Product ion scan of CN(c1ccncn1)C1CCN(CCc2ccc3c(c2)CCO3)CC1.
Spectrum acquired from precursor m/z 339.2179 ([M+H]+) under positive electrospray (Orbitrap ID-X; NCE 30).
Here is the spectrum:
30-100%: 147.0799 [C10H11O+], 230.1537 [C15H20NO+] | 5-30%: 188.1066 [C12H14NO+], 339.2177 [C20H27N4O+] | 0-5%: 145.0755 [C9H9N2+], 228.1381 [C15H18NO+]
